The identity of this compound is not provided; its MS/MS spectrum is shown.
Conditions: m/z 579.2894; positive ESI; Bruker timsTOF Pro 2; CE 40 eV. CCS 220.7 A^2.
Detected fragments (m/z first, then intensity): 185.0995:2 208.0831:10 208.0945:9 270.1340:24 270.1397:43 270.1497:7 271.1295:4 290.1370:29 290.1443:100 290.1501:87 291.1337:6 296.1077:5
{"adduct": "[2M+H]+", "formula": "C13H18F3N3O", "smiles": "CC(C)N(C)C(=O)C1CCc2[nH]nc(C(F)(F)F)c2C1", "name": "N-methyl-N-(propan-2-yl)-3-(trifluoromethyl)-4,5,6,7-tetrahydro-1H-indazole-5-carboxamide"}
